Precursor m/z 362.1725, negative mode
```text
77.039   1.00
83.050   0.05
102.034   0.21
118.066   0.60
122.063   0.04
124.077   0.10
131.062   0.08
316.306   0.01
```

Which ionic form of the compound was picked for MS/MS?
[M+HCOO]-
Molecular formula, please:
C17H23N3O3
Interpreted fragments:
118.066 C8H8N-; 102.034 C7H4N-; 77.039 C6H5-
Best-matching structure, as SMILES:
Cc1noc(C)c1C(C)CNC(=O)NC(CO)c1ccccc1
Which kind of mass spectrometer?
Bruker timsTOF Pro 2
Collision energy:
60 eV
CCS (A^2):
188.2
